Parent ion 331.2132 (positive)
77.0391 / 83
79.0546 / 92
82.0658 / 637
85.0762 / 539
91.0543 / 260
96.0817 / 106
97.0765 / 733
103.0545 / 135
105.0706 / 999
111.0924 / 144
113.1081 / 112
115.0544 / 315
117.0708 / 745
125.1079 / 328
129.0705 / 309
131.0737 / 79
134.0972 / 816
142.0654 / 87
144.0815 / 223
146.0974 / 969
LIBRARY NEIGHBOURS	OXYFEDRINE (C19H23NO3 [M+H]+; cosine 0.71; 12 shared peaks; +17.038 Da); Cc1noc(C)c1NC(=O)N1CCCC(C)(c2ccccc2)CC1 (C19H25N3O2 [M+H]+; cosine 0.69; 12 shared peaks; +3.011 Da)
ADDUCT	[M+H]+
NEUTRAL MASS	330.2056
CANDIDATE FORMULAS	C9H28FN8O2P (+0.7 ppm), C18H26N4O2 (+1.1 ppm), C18H31FO2S (+9.2 ppm); 21 CHNOPSFCl formulas within 10 ppm
FORMULA	C18H26N4O2
FRAGMENTS	146.0974 C10H12N+, 134.0972 C9H12N+, 125.1079 C7H13N2+, 117.0708 C9H9+, 105.0706 C8H9+, 97.0765 C5H9N2+, 85.0762 C4H9N2+, 82.0658 C5H8N+
DIAGNOSTIC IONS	91.0543 = benzyl/tropylium
GROUPS	amide, tertiary amine, benzene ring, piperazine
SMILES	c1ccccc1C(C)C(NC(=O)C1CN2CCCN1CC2)C(N)=O
INSTRUMENT	Bruker timsTOF Pro 2
COLLISION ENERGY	60 eV
CCS	182.6
